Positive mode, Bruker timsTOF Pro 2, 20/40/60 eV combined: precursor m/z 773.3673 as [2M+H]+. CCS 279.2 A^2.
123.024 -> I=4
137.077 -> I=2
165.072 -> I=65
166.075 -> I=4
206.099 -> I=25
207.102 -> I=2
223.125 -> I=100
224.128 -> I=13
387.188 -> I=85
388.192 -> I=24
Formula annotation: C22H24F2N2O2. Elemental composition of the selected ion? C44H49F4N4O4+. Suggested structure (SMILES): O=C(c1ccccc1F)N1CCC(NC2CCCOc3cc(F)ccc32)CC1.
